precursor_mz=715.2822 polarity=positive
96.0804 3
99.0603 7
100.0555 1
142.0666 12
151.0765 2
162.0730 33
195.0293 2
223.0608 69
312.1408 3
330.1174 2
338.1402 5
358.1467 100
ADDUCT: [2M+H]+
FORMULA: C17H21F2NO5
FRAGMENTS: 338.1402 C17H21FNO5+, 312.1408 C16H20F2NO3+, 162.0730 C7H10F2NO+, 142.0666 C7H9FNO+, 99.0603 C6H8F+, 96.0804 C6H10N+
SMILES: CCOc1cc(C(=O)N2CCCC(F)(F)CC2)ccc1OCC(=O)O
INSTRUMENT: Bruker timsTOF Pro 2
COLLISION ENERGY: 60 eV
CCS: 248.2
